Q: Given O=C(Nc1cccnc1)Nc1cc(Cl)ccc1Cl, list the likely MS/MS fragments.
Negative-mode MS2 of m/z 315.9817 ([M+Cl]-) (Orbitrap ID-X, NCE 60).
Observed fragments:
93.045 18
123.995 9
159.972 100
